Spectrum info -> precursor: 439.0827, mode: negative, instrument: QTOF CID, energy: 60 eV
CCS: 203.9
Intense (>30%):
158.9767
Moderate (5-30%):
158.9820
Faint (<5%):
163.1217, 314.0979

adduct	[M+HCOO]-
candidate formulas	C13H15ClN10OS (+1.4 ppm), C19H20Cl2N2O3 (-1.5 ppm), C12H15N10O2PS (+1.8 ppm), C15H13ClF2N8O (-6.1 ppm); 205 CHNOPSFCl formulas within 10 ppm
formula	C19H20Cl2N2O3
rdbe	10
smiles	O=C(NCCc1ccc(Cl)cc1Cl)C1CCN(C(=O)c2ccco2)CC1
